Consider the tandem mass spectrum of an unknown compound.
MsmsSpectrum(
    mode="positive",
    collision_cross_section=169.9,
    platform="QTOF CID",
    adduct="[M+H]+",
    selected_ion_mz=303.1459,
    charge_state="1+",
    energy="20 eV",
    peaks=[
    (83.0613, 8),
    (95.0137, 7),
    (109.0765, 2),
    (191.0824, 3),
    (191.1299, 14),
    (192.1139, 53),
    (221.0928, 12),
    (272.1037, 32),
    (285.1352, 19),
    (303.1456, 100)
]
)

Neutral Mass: 302.1379
Precursor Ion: C15H19N4O3+
Fragments: 285.1352 C15H17N4O2+; 272.1037 C14H14N3O3+; 192.1139 C10H14N3O+
Neutral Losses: H2O (water) to 285.1352; CH5N (methylamine) to 272.1037
Formula: C15H18N4O3
Rdbe: 9
Groups: amide; lactam; furan; imidazole
Smiles: CN1C(=O)CCC(NC(=O)c2ccoc2)C1c1nccn1C
